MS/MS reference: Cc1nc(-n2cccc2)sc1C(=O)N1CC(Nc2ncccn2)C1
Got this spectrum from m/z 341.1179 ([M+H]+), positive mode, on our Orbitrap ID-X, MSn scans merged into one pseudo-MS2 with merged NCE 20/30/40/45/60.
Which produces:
{"ms2": [
  {"mz": 134.0712, "I": 1.00, "label": "C7H8N3+"},
  {"mz": 341.1180, "I": 0.97, "label": "C16H17N6OS+"},
  {"mz": 191.0272, "I": 0.79, "label": "C9H7N2OS+"},
  {"mz": 163.0324, "I": 0.61, "label": "C8H7N2S+"},
  {"mz": 177.0770, "I": 0.56, "label": "C8H9N4O+"},
  {"mz": 70.9949, "I": 0.55},
  {"mz": 122.0058, "I": 0.49},
  {"mz": 120.0555, "I": 0.38, "label": "C6H6N3+"},
  {"mz": 97.0395, "I": 0.36, "label": "C4H5N2O+"},
  {"mz": 44.9794, "I": 0.34},
  {"mz": 170.1175, "I": 0.26},
  {"mz": 119.0603, "I": 0.22, "label": "C7H7N2+"},
  {"mz": 55.0541, "I": 0.12},
  {"mz": 184.1331, "I": 0.10},
  {"mz": 79.0290, "I": 0.08, "label": "C4H3N2+"},
  {"mz": 93.0447, "I": 0.07, "label": "C5H5N2+"}
]}
